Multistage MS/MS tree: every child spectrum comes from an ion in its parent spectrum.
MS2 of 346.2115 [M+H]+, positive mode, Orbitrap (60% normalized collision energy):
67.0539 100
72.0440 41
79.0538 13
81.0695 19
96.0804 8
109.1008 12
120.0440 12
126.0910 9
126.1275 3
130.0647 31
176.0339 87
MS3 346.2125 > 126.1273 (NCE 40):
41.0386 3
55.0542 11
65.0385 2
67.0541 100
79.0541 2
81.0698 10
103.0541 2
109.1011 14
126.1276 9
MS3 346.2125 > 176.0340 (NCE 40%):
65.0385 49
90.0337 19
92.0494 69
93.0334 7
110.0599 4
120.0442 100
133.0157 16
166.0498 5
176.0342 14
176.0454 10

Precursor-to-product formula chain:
C19H28N3O3+ -(C11H12N2O3)-> C8H16N+
C19H28N3O3+ -(C10H22N2)-> C9H6NO3+
{"formula": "C19H27N3O3", "smiles": "COc1ccc(C(=O)N(C)C)cc1NC(=O)N1CCCC1C1CCC1"}
